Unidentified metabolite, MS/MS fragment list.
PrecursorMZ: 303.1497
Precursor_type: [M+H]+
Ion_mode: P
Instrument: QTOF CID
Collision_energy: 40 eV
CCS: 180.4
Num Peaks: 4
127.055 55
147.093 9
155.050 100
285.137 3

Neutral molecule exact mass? 302.1419. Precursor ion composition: C20H19N2O+. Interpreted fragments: 155.050 C11H7O+, 147.093 C9H11N2+, 127.055 C10H7+. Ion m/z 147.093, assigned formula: C9H11N2+. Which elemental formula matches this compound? C20H18N2O. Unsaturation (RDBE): 13. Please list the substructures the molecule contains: amide, benzene ring, pyridine, pyrrolidine. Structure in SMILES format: O=C(c1ccc2ccccc2c1)N1CCCC1c1cccnc1. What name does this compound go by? 3-[1-(naphthalene-2-carbonyl)pyrrolidin-2-yl]pyridine.
